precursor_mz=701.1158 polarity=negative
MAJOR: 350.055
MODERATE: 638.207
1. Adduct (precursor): [2M-H]-
2. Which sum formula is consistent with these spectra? C15H14ClN3O5
3. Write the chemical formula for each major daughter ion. 350.055 C15H13ClN3O5-
4. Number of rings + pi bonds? 10
5. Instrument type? Bruker timsTOF Pro 2
6. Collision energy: 20 eV
7. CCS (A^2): 288.7
